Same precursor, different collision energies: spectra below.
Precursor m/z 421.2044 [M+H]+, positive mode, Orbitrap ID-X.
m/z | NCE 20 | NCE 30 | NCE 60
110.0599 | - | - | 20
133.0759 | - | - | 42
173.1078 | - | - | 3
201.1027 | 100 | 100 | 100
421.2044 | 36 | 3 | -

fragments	201.1027 C12H13N2O+; 133.0759 C8H9N2+
formula	C24H25FN4O2
smiles	Cc1nc2c(C)cccn2c(=O)c1CCN1CCC(c2noc3cc(F)ccc23)CC1
name	Ocaperidone
